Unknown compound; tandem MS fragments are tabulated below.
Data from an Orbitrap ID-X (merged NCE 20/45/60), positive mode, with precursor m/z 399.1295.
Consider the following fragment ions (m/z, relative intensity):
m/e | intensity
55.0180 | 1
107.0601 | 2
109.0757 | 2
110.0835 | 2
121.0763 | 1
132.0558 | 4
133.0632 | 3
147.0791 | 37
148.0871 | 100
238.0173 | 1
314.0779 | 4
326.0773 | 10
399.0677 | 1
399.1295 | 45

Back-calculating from [M+H]+, 399.1295 - 1.0073 yields a neutral mass of 398.1222 Da.
Exam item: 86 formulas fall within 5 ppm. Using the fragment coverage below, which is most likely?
C15H22F4N4S2 +0.1 ppm, 99%
C17H20F2N4O3S -0.5 ppm, 99%
C19H18N4O6 -1.0 ppm, 99%
C14H19ClN8O4 +1.1 ppm, 99%
C10H20F2N10OS2 -2.2 ppm, 100%
Coverage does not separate C17H20F2N4O3S from C10H20F2N10OS2; the formula is C17H20F2N4O3S (-0.5 ppm, RDBE 9).
Observed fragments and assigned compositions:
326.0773 C14H14F2N3O2S+, loss of C3H7NO
314.0779 C13H14F2N3O2S+, loss of C4H7NO
148.0871 C8H10N3+, loss of C9H11F2NO3S
147.0791 C8H9N3+, loss of C9H12F2NO3S
132.0558 C7H6N3+, loss of C10H15F2NO3S
Substructure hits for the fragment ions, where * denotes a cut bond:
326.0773 *Cc1nc2c(n1C)CN(S(=O)(=O)c1ccc(F)cc1F)CC2
314.0779 *c1nc2c(n1C)CN(S(=O)(=O)c1ccc(F)cc1F)CC2
148.0871 *Cc1nc2c(n1C)CN(*)CC2
147.0791 *Cc1nc2c(n1C)CN(*)CC2
Compound: N-{[5-(2,4-DIFLUOROBENZENESULFONYL)-3-METHYL-3H,4H,5H,6H,7H-IMIDAZO[4,5-C]PYRIDIN-2-YL]METHYL}PROPANAMIDE. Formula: C17H20F2N4O3S. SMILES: CCC(=O)NCc1nc2c(n1C)CN(S(=O)(=O)c1ccc(F)cc1F)CC2.
